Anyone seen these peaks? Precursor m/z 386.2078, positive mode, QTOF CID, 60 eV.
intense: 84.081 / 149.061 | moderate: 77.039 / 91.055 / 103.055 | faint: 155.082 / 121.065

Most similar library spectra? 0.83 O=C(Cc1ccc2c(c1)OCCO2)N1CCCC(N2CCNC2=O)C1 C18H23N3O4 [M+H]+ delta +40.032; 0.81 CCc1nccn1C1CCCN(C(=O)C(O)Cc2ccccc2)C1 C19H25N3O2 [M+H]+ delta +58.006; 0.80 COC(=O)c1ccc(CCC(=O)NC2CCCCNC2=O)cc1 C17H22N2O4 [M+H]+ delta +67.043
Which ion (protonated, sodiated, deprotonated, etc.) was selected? [M+H]+
Neutral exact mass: 385.2002
Possible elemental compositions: C21H27N3O4 (+1.0 ppm), C14H33ClN5O3P (-1.1 ppm), C16H36ClN3OS2 (+4.4 ppm), C16H33F2N3OS2 (-7.2 ppm); 62 CHNOPSFCl formulas within 10 ppm
Which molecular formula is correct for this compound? C21H27N3O4
Are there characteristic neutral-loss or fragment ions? 91.055 = benzyl/tropylium; 84.081 = tetrahydropyridinium (piperidine type); 77.039 = phenyl
Rings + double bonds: 10
Notes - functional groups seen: amide, phenol, benzene ring, piperidine
Canonical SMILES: CCc1ccc(O)c(C(=O)N2CCCCC2c2nnc(C3CCOCC3)o2)c1
